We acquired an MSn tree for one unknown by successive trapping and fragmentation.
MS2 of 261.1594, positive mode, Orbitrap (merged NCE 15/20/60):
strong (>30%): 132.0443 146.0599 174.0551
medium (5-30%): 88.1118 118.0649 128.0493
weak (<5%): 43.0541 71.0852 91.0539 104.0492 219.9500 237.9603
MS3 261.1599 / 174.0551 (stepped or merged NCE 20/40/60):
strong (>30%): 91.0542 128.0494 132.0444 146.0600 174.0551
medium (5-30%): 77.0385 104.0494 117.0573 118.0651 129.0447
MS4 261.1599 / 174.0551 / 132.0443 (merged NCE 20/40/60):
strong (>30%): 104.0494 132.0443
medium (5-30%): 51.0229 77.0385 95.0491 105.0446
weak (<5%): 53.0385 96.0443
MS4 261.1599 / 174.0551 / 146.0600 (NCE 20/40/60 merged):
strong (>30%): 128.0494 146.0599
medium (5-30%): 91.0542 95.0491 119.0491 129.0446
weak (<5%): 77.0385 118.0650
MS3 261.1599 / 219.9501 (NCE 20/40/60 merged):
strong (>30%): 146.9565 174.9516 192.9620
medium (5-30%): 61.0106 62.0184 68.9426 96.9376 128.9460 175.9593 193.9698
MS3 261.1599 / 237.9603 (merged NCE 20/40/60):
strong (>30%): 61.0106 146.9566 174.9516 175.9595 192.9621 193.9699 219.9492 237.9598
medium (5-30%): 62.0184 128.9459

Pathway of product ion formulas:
C15H21N2O2+, minus C5H13N gives C10H8NO2+, minus C2H2O gives C8H6NO+
C15H21N2O2+, minus C5H13N gives C10H8NO2+, minus CO gives C9H8NO+
adduct: [M+H]+
formula: C15H20N2O2
class: Indoles and derivatives / Indolyl carboxylic acids and derivatives
smiles: CC(C)CCNC(C(=O)O)c1c[nH]c2ccccc12
